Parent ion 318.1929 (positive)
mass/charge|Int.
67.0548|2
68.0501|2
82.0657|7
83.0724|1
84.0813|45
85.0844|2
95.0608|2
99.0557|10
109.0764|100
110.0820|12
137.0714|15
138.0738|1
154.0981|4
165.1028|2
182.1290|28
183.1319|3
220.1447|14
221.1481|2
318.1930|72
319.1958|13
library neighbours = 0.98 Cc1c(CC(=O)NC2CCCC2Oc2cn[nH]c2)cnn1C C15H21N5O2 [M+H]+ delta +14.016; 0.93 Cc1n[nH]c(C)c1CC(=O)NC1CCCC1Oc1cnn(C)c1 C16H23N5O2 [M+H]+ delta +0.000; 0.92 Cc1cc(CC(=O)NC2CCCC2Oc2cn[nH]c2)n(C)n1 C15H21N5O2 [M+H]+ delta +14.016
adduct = [M+H]+
neutral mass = 317.1852
formula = C16H23N5O2
fragments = 220.1447 C12H18N3O+; 182.1290 C9H16N3O+; 137.0714 C7H9N2O+; 109.0764 C6H9N2+; 84.0813 C5H10N+
smiles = Cc1c(CC(=O)NC2CCCC2Oc2cnn(C)c2)cnn1C
instrument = Bruker timsTOF Pro 2
collision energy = 20/40/60 eV combined
ccs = 172.4
